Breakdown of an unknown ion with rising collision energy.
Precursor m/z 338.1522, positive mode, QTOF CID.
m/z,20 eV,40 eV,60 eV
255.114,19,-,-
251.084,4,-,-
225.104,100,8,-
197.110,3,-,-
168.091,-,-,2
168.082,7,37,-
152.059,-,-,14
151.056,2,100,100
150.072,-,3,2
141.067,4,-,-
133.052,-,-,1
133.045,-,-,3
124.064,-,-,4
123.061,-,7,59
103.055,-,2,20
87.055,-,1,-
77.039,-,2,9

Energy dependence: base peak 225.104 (C11H14FN2O2+) at low CE -> 151.056 (C9H8FO+) at high CE.
Question: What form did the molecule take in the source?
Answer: [M+H]+
Question: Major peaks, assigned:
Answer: 255.114 C12H16FN2O3+; 225.104 C11H14FN2O2+; 168.082 C9H11FNO+; 151.056 C9H8FO+; 123.061 C8H8F+
Question: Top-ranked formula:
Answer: C16H20FN3O4
Question: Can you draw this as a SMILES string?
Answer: O=C(CNC(=O)NC1CC1)NCCc1cc(F)cc2c1OCOC2
Question: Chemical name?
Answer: 2-[(cyclopropylcarbamoyl)amino]-N-[2-(6-fluoro-2,4-dihydro-1,3-benzodioxin-8-yl)ethyl]acetamide
